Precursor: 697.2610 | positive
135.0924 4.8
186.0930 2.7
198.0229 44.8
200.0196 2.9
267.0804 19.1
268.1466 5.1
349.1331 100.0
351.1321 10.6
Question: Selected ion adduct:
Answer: [2M+H]+
Question: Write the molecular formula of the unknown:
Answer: C16H20N4O3S
Question: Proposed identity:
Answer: 2-methyl-5-[2-(1-methyl-1H-pyrazol-4-yl)pyrrolidine-1-carbonyl]benzene-1-sulfonamide
Question: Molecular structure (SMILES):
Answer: Cc1ccc(C(=O)N2CCCC2c2cnn(C)c2)cc1S(N)(=O)=O
Question: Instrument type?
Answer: Bruker timsTOF Pro 2
Question: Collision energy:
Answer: stepped 20/40/60 eV
Question: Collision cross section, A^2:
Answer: 239.2
